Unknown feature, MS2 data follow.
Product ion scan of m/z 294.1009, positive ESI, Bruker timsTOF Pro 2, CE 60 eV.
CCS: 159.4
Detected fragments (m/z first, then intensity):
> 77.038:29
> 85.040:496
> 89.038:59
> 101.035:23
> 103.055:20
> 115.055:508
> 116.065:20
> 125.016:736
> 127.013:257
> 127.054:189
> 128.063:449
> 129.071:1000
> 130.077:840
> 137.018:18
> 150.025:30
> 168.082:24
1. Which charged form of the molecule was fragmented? [M+H]+
2. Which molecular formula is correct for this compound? C14H16ClN3O2
3. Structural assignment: c1ccc(C2CCCN2C(=O)C2CNC(=O)N2)cc1Cl
